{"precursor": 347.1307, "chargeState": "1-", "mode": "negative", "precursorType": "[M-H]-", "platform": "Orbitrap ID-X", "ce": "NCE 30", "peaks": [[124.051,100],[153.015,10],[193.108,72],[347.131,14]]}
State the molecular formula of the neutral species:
C17H18F2N4O2
Fragmentation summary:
193.108 C9H13N4O-, 124.051 C5H6N3O-
Report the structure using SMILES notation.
CC(=O)Nc1cnn(C2CCN(C(=O)Cc3ccc(F)cc3F)C2)c1
